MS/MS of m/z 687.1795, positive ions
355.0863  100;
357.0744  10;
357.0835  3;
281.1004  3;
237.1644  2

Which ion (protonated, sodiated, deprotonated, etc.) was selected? [2M+Na]+. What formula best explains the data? C15H16N4O3S. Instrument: Bruker timsTOF Pro 2. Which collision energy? 40 eV. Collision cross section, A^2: 252.1.
